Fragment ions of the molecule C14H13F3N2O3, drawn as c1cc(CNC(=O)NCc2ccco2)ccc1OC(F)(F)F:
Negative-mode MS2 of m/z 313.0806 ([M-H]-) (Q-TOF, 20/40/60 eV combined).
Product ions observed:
78.0354 53
78.0371 55
84.9907 249
96.0455 999
313.0814 49
CCS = 171.5
